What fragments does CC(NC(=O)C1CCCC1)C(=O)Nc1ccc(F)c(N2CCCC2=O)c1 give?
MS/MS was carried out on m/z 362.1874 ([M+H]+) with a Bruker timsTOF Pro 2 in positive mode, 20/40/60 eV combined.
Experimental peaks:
> 30 %: [140.108 / 168.103 / 195.093]
5–30 %: [69.070 / 97.065]
≤ 5 %: [110.040 / 175.086 / 177.081]
CCS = 182.5
